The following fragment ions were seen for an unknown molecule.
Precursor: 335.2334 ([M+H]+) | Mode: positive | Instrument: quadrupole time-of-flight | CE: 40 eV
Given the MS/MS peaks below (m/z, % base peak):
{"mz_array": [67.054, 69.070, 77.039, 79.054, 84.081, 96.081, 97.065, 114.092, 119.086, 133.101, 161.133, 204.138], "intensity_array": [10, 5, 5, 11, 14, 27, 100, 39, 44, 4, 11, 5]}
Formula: C19H30N2O3
Smiles: C(=O)(NCC1(O)CCOCC1)NCC(C)(C)c1ccc(CC)cc1
Name: 3-[2-(4-ethylphenyl)-2-methylpropyl]-1-[(4-hydroxyoxan-4-yl)methyl]urea
